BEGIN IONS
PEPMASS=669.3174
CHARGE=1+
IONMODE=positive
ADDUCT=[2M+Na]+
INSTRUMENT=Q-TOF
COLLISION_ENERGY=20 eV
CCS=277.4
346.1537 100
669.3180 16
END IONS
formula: C19H21N3O2
fragments: 346.1537 C19H21N3NaO2+
